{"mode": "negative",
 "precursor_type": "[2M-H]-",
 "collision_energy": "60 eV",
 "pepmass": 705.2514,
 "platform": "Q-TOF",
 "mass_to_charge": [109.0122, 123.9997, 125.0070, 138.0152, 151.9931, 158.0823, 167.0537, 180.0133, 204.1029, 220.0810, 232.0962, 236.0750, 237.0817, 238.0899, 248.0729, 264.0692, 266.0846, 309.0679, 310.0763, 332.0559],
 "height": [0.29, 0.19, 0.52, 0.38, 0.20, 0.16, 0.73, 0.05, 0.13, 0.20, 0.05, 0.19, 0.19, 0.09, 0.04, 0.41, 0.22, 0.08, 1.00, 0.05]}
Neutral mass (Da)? 353.1297
Empirical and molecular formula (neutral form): C17H23NO5S
Annotate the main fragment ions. 310.0763 C14H16NO5S-; 167.0537 C9H11OS-; 125.0070 C6H5OS-
Note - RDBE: 7
Top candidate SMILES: CC(C)S(=O)c1ccc(C(=O)N(CC(=O)O)C2CCOCC2)cc1
Which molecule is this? 2-[N-(oxan-4-yl)-1-[4-(propane-2-sulfinyl)phenyl]formamido]acetic acid
